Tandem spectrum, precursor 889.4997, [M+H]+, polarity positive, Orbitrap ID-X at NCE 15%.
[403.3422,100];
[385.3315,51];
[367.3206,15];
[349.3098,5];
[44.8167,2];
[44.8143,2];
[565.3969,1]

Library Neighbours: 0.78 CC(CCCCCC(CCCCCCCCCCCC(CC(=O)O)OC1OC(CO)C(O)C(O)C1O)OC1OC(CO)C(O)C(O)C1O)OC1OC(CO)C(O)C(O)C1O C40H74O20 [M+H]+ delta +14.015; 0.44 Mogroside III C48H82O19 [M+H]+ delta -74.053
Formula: C41H76O20
Name: methyl 3,15,21-tris[[3,4,5-trihydroxy-6-(hydroxymethyl)oxan-2-yl]oxy]docosanoate
Smiles: COC(=O)CC(CCCCCCCCCCCC(CCCCCC(C)OC1OC(CO)C(O)C(O)C1O)OC1OC(CO)C(O)C(O)C1O)OC1OC(CO)C(O)C(O)C1O
